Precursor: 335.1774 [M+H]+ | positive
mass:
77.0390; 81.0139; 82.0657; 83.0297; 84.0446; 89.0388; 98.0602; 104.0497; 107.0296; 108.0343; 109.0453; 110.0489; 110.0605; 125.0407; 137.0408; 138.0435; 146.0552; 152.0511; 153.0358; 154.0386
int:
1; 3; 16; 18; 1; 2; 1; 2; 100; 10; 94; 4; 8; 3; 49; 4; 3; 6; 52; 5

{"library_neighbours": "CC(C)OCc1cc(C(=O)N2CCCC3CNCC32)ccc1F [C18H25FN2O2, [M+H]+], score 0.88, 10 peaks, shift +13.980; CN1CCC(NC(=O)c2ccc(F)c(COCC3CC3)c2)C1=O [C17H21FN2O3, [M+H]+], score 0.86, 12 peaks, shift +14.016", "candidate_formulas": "C18H23FN2O3 (+2.6 ppm), C17H28ClFO3 (-2.9 ppm), C18H26N2O2S (-4.1 ppm), C21H22N2O2 (+6.0 ppm), C13H23F5N2O2 (+6.4 ppm); 40 CHNOPSFCl formulas within 10 ppm", "formula": "C18H23FN2O3", "fragments": "153.0358 C8H6FO2+, 109.0453 C7H6F+, 107.0296 C7H4F+", "rdbe": "8", "smiles": "O=C1CCC(CCNC(=O)c2ccc(F)c(COCC3CC3)c2)N1", "instrument": "Bruker timsTOF Pro 2", "collision_energy": "60 eV", "ccs": "185.2"}
